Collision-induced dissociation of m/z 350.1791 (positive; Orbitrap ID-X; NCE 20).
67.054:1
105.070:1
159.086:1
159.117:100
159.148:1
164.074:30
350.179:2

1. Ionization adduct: [M+H]+
2. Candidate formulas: C19H27NO3S (+1.9 ppm), C15H26F2N3O2P (-3.6 ppm), C20H20FN5 (+4.4 ppm), C12H21F6N5 (+4.9 ppm); 18 CHNOPSFCl formulas within 5 ppm
3. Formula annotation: C19H27NO3S
4. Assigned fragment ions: 164.074 C6H14NO2S+, 159.117 C12H15+
5. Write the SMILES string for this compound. Cc1cccc(C2(C(=O)N3CCCC(S(C)(=O)=O)C3)CCCC2)c1
